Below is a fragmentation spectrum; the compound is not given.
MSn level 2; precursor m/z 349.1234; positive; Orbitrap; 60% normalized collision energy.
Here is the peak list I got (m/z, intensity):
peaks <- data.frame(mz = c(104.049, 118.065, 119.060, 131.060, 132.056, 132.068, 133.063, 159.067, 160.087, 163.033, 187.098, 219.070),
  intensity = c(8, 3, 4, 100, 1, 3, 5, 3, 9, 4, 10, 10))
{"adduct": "[M+H]+", "formula": "C18H16N6S", "smiles": "CCn1c2ccccc2n2c(SCc3nc4ccccc4[nH]3)nnc12"}
